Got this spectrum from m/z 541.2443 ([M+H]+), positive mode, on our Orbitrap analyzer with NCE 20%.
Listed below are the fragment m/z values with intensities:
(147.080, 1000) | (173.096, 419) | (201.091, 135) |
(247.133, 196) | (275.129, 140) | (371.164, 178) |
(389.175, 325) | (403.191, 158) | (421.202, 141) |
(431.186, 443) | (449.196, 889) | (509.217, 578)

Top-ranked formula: C30H36O9
Does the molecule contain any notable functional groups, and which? ester, ketone, methoxy, furan
Q: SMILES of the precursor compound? COC(=O)CC1C2(C)C3=C(C)C(c4ccoc4)CC3OC2C(OC(C)=O)C2C(C)(C(=O)OC)C=CC(=O)C21C
What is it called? Nimbin
